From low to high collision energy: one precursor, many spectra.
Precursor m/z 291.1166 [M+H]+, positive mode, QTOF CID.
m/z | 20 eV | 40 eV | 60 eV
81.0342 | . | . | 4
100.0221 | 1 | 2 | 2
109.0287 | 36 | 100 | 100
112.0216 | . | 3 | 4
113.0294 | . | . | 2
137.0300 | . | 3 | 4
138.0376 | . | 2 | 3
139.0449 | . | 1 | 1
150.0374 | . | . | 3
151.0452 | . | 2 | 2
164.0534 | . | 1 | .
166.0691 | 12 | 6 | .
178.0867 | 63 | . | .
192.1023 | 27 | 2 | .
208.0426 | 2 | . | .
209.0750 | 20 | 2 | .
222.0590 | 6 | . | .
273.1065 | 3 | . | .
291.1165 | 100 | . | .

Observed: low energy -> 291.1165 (C15H19N2O2S+) base peak; high energy -> 109.0287 (C6H5O2+) base peak.
Question: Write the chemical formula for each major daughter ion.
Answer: 209.0750 C10H13N2OS+, 192.1023 C11H14NO2+, 178.0867 C10H12NO2+, 166.0691 C9H12NS+, 109.0287 C6H5O2+
Question: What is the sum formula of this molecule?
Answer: C15H18N2O2S
Question: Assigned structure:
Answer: Cc1csc(C2CCCCN2C(=O)c2occc2C)n1
